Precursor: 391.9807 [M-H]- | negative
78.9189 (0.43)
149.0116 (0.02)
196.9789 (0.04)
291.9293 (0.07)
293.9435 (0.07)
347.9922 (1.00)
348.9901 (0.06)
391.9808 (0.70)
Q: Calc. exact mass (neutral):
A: 392.9882
Q: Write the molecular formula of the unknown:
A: C13H16BrNO6S
Q: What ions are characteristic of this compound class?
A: 78.9189 = bromide
Q: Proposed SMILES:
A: O=S(=O)(c1cc(OC)c(OC)cc1Br)N1CCC(C(=O)O)C1
Q: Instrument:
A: Bruker timsTOF Pro 2
Q: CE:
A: stepped 20/40/60 eV
Q: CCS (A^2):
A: 243.0
